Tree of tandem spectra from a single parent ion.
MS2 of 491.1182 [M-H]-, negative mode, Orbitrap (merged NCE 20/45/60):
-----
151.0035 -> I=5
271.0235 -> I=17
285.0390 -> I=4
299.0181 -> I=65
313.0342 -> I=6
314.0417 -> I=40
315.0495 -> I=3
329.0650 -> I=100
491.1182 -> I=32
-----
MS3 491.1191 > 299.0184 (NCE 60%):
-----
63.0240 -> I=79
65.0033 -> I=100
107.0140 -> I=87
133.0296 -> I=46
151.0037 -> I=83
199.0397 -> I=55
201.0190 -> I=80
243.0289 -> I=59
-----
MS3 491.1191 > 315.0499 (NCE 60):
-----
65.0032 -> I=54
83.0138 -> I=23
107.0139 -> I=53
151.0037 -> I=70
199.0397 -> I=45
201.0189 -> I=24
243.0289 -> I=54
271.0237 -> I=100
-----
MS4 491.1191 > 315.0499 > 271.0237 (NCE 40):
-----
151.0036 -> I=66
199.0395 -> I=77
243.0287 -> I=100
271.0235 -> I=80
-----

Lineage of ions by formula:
C23H23O12- -(C7H12O5)-> C16H11O7- -(C2H4O)-> C14H7O6-
1. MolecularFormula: C23H24O12
2. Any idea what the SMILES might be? COc1cc(-c2cc(=O)c3c(OC4OC(CO)C(O)C(O)C4O)cc(O)cc3o2)cc(OC)c1O
3. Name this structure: Tricin 5-glucoside
4. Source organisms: Oryza sativa, Vellozia lilacina, Vellozia glabra, Vellozia epidendroides, among others
